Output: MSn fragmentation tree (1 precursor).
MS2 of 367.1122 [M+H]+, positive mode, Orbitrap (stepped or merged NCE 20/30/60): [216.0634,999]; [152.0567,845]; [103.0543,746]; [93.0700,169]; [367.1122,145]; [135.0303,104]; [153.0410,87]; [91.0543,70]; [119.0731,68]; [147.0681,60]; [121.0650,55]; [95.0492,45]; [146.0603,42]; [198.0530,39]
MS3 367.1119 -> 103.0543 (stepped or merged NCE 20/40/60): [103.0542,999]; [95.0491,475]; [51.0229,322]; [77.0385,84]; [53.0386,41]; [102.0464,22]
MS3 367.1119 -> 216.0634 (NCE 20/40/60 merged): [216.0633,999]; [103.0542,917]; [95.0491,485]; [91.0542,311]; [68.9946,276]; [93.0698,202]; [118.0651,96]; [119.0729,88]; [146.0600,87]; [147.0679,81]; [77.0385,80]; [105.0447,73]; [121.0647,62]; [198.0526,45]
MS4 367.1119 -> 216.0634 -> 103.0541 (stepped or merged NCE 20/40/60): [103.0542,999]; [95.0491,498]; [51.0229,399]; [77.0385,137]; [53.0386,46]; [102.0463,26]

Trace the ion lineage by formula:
C15H14F3N6O2+ -(C7H7F3N6O2)-> C8H7+
C15H14F3N6O2+ -(C5H5N5O)-> C10H9F3NO+ -(C2H2F3NO)-> C8H7+
Which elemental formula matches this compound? C15H13F3N6O2. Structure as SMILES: Nc1nc(OCc2ccc(CNC(=O)C(F)(F)F)cc2)c2[nH]cnc2n1.
